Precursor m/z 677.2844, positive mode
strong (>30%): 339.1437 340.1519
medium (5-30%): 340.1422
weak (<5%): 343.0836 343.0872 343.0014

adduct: [2M+H]+
neutral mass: 338.1379
formula: C18H18N4O3
fragments: 339.1437 C18H19N4O3+
instrument: Bruker timsTOF Pro 2
collision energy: 20 eV
ccs: 237.2
